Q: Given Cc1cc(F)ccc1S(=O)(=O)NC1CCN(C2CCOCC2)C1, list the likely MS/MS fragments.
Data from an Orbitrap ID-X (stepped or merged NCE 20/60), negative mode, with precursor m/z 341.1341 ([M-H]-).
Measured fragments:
63.9618	24 = O2S-
64.9696	9 = HO2S-
109.0452	5 = C7H6F-
124.0561	7
154.9965	3
173.0069	15
188.0177	18
214.0335	5
257.0753	2 = C14H13N2OS-
283.0914	4
341.1338	100 = C16H22FN2O3S-
